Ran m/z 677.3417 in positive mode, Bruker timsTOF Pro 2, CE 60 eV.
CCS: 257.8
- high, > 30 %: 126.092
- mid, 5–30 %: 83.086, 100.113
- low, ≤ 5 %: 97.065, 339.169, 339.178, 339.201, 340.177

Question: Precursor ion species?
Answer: [2M+H]+
Question: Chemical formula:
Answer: C17H26N2O3S
Question: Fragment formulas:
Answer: 126.092 C7H12NO+; 100.113 C6H14N+; 83.086 C6H11+
Question: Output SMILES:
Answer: CC1CCN(C(=O)NCCS(=O)(=O)CCc2ccccc2)CC1
